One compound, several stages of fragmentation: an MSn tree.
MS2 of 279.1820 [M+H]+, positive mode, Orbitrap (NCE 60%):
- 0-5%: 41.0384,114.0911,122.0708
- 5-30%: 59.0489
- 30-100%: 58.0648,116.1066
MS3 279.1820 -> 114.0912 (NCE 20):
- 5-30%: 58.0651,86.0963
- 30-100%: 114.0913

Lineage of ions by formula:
C14H23N4O2+ -(C8H11N3O)-> C6H12NO+
FORMULA: C14H22N4O2
SMILES: CCN(Cc1cc(-c2cnn(C)c2C)no1)C(C)CO
